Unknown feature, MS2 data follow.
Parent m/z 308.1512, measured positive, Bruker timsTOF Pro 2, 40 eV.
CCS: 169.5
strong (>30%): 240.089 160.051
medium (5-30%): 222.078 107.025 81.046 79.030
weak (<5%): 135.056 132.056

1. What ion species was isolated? [M+H]+
2. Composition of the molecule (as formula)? C17H17N5O
3. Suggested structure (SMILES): O=C(Nc1nc2ccccc2n1C1CCCC1)c1cnccn1
